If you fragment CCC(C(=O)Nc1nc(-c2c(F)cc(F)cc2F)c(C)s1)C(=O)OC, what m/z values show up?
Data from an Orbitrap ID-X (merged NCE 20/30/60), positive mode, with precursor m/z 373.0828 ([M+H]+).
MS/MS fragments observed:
strong (>30%): 159.041 271.016 [C11H6F3N2OS+]
medium (5-30%): 59.049 [C3H7O+] 184.037 203.014 245.036 373.083 [C16H16F3N2O3S+]
weak (<5%): 216.009 244.003 341.057 [C15H12F3N2O2S+]
